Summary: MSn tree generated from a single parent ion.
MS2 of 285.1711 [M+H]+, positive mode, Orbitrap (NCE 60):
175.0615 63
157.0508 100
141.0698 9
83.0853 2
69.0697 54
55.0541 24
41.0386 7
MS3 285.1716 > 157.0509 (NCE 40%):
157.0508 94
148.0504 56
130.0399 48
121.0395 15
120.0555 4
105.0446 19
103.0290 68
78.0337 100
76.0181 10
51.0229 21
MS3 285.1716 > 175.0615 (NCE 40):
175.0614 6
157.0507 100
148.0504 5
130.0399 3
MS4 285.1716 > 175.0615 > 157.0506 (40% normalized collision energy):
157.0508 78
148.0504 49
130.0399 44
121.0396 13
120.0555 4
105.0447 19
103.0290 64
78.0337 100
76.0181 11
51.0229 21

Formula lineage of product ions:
C16H21N4O+ -(C8H16O)-> C8H5N4+
C16H21N4O+ -(C8H14)-> C8H7N4O+ -(H2O)-> C8H5N4+
Elemental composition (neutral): C16H20N4O
Structure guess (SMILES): N#Cc1ncc2cc(CO)n(CCC3CCCCC3)c2n1
